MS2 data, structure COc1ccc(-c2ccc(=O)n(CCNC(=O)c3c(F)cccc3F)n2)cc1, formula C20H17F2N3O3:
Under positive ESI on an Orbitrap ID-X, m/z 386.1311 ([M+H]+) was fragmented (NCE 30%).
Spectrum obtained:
141.0147 4
184.0567 100
203.0814 15
229.0972 38
